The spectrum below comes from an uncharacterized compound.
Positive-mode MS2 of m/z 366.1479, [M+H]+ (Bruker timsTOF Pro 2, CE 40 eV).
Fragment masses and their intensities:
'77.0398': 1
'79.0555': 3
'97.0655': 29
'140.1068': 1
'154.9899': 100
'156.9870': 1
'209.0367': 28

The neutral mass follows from [M+H]+ as 366.1479 - 1.0073 = 365.1406 Da.
Taking C19H24ClNO4 from the 79 candidates at 10 ppm (+3.4 ppm error, RDBE 8).
Fragment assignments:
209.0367 C11H10ClO2+, loss of C8H15NO2
154.9899 C7H4ClO2+, loss of C12H21NO2
97.0655 C6H9O+, loss of C13H16ClNO3
79.0555 C6H7+, loss of C13H18ClNO4
Substructure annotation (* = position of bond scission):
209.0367 *C(=O)c1ccc(OC2CCC2)cc1Cl
154.9899 *Oc1ccc(C(*)=O)c(Cl)c1
97.0655 *CC1(*)CCCOC1
The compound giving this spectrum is 4-(2-chloro-4-cyclobutoxybenzoyl)-1,8-dioxa-4-azaspiro[5.5]undecane, C19H24ClNO4, SMILES O=C(c1ccc(OC2CCC2)cc1Cl)N1CCOC2(CCCOC2)C1.
